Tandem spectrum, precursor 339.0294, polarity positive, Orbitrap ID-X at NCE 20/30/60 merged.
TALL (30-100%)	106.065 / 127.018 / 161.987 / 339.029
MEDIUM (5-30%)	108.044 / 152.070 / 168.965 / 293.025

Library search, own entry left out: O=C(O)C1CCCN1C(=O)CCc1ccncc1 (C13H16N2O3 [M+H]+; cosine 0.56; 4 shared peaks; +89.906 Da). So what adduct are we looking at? [M+H]+. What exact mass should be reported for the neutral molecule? 338.0225. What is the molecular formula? C15H12Cl2N2O3. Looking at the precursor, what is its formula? C15H13Cl2N2O3+. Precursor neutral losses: CH2O2 (formic acid (or H2O + CO)) to 293.025. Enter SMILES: O=C(O)Cc1ccc(NC(=O)Nc2ccc(Cl)cc2Cl)cc1.
